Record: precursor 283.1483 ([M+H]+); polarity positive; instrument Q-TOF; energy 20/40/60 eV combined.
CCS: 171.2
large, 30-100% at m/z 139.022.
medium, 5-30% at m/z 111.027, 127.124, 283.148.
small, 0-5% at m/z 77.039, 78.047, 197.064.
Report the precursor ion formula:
C14H23N2O2S+
Which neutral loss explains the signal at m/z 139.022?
C7H16N2O
Which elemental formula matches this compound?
C14H22N2O2S
Index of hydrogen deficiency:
5
Present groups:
amide, alcohol, tertiary amine, piperazine, thiophene
Best-matching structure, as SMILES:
Cc1cc(C(=O)N2CCN(CC(C)O)CC2)c(C)s1
Substance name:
1-[4-(2,5-dimethylthiophene-3-carbonyl)piperazin-1-yl]propan-2-ol
